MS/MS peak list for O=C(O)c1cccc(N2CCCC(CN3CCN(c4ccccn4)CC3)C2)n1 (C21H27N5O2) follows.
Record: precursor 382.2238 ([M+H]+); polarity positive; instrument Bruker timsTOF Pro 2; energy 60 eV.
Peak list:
high, over 30%: 165.067, 121.077
mid, 5 to 30%: 173.108, 147.093, 119.062, 107.061, 94.066, 78.035
Collision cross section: 189.1
